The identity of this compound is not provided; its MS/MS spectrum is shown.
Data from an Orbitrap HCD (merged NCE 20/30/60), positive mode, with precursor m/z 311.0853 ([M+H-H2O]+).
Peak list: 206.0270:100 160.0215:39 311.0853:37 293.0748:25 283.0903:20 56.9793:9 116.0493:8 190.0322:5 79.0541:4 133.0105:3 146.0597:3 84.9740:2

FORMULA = C17H16N2O3S
SMILES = CC(O)(CNC(=O)c1csc(-c2ccccc2)n1)c1ccco1
